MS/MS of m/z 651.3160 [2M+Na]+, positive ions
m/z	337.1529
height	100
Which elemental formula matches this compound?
C18H22N2O3
Degrees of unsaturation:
9
Instrument:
Bruker timsTOF Pro 2
Collision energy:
40 eV
CCS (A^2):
252.6
